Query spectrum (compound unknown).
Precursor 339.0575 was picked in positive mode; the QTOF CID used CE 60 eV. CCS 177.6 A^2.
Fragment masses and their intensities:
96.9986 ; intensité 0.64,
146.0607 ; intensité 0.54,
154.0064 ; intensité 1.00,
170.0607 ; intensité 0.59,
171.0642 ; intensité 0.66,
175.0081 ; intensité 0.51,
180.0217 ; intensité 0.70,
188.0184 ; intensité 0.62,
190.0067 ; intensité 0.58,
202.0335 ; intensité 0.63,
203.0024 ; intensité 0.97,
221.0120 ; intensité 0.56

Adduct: [M+H]+
Neutral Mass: 338.0492
Precursor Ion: C15H16ClN2O3S+
Formula: C15H15ClN2O3S
Smiles: COCc1ncc(C(=O)N2CC(C)Oc3c(Cl)cccc32)s1
